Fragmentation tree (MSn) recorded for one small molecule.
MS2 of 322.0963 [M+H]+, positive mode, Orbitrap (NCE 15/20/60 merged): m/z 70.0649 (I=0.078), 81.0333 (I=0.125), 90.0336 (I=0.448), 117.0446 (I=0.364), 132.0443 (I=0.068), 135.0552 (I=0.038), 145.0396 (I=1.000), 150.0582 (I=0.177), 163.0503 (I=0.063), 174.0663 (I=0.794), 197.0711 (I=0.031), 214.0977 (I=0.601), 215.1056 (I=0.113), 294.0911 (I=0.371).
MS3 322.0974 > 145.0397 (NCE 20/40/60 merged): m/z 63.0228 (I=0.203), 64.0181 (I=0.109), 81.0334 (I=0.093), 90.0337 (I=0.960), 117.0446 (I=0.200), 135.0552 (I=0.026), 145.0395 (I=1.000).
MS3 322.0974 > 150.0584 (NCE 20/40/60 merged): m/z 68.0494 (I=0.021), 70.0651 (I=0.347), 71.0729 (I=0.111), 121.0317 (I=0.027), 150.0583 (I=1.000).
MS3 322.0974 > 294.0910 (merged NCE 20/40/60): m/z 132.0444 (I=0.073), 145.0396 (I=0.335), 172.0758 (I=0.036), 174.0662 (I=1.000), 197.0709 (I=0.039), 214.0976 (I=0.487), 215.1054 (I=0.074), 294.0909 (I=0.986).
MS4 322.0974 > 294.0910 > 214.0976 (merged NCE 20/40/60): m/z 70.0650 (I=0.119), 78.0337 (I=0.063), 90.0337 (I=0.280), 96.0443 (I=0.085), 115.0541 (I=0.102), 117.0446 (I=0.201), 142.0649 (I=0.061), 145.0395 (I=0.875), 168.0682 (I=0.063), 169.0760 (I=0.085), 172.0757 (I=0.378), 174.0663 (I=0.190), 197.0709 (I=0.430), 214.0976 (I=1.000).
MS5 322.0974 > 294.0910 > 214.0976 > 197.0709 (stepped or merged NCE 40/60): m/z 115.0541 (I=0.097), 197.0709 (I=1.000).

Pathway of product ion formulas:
C13H16N5O3S+ -(C8H4N4O)-> C5H12NO2S+
C13H16N5O3S+ -(N2)-> C13H16N3O3S+
{"formula": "C13H15N5O3S", "smiles": "CS(=O)(=O)C1CCN(C(=O)c2ccccc2-n2cnnn2)C1"}
